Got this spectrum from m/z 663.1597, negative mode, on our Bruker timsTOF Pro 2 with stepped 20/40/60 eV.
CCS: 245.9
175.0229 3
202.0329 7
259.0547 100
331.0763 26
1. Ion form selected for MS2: [2M-H]-
2. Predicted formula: C16H16N2O4S
3. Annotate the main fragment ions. 259.0547 C13H11N2O2S-
4. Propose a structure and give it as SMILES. CNC(=O)c1cnc(C=Cc2cccc(OCCC(=O)O)c2)s1
5. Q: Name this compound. 3-(3-{2-[5-(methylcarbamoyl)-1,3-thiazol-2-yl]ethenyl}phenoxy)propanoic acid
